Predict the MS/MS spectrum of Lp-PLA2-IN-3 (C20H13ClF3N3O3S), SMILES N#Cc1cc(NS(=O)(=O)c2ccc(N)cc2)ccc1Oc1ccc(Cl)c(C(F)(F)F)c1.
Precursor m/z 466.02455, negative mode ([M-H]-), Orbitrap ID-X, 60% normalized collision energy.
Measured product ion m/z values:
156.01239 100 C6H6NO2S-
287.03726 11
63.96202 10 O2S-
155.00449 6
107.03732 5
92.05028 5 C6H6N-
65.99818 3
